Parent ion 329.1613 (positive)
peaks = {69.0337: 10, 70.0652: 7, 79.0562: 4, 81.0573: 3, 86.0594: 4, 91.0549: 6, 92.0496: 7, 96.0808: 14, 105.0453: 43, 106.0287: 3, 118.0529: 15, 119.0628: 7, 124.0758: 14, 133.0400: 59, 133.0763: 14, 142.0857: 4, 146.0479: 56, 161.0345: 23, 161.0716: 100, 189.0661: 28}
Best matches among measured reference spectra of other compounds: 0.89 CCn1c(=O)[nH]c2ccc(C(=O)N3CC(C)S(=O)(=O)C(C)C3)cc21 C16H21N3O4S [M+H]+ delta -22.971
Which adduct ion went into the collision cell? [M+H]+
Exact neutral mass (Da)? 328.1535
Determine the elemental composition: C17H20N4O3
Which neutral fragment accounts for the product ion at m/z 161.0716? C8H12N2O2
List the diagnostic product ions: 70.0652 = pyrrolinium (proline/pyrrolidine immonium)
double_bond_equivalents: 10
Suggested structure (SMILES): CCn1c(=O)[nH]c2ccc(C(=O)N3CC(N4CCCC4=O)C3)cc21
Compound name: 1-ethyl-6-[3-(2-oxopyrrolidin-1-yl)azetidine-1-carbonyl]-2,3-dihydro-1H-1,3-benzodiazol-2-one
Instrument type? Bruker timsTOF Pro 2
CE: 60 eV
CCS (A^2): 181.6
